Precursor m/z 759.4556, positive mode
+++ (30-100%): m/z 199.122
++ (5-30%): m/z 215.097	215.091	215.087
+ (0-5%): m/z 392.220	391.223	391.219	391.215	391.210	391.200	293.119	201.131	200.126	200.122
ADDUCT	[2M+Na]+
FORMULA	C20H28N6O
SMILES	c1nc(NC(=O)NCCN2CCc3ccccc3C2)nn1C1CCCCC1
INSTRUMENT	Bruker timsTOF Pro 2
COLLISION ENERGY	60 eV
CCS	285.8
